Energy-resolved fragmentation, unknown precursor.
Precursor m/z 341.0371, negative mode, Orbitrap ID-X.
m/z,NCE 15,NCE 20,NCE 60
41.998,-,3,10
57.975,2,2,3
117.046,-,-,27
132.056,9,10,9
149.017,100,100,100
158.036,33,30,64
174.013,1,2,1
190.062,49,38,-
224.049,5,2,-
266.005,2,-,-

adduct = [M-H]-
formula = C12H14N4O4S2
smiles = COC(=O)N=C(S)Nc1ccccc1NC(S)=NC(=O)OC
